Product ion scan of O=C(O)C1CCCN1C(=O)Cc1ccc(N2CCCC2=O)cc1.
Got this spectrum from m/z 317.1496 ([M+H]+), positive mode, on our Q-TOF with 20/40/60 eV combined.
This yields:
70.0657 11 C4H8N+
106.0657 18 C7H8N+
116.0712 43 C5H10NO2+
131.0861 6 C10H11+
174.0924 100 C11H12NO+
202.0874 12 C12H12NO2+
271.1449 22 C16H19N2O2+
317.1507 24 C17H21N2O4+
CCS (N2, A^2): 177.9
